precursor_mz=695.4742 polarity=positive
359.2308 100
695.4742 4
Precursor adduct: [2M+Na]+
Molecular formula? C19H32N2O3
Which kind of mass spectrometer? Bruker timsTOF Pro 2
CE: 20 eV
CCS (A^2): 261.3
